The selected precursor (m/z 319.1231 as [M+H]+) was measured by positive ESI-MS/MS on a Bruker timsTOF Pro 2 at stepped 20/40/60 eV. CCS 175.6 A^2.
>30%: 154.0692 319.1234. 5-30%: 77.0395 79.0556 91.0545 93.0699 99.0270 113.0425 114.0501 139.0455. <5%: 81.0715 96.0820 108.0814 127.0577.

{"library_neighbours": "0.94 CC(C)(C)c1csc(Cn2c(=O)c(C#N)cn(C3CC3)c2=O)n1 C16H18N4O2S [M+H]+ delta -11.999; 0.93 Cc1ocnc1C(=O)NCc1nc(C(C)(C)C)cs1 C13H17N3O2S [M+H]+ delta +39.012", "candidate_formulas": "C13H25Cl2FO3 (-2.1 ppm), C15H18N4O2S (+2.4 ppm), C17H16F2N2O2 (-6.8 ppm), C9H23ClN4O4S (+9.3 ppm), C12H14N8O3 (-9.6 ppm); 59 CHNOPSFCl formulas within 10 ppm", "formula": "C15H18N4O2S", "smiles": "CCn1cc(C#N)c(=O)n(Cc2nc(C(C)(C)C)cs2)c1=O"}
